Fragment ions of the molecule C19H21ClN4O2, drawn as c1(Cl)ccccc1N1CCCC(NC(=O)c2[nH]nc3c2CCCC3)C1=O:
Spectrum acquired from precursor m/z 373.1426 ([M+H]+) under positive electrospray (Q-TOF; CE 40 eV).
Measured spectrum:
strong (>30%): 149.0716 [C8H9N2O+] 180.0581 [C10H11ClN+]
medium (5-30%): 140.0268 [C7H7ClN+] 208.0530 [C11H11ClNO+]
weak (<5%): 138.0111 [C7H5ClN+] 148.0878 [C8H10N3+] 225.0795 [C11H14ClN2O+] 355.1327 [C19H20ClN4O+]
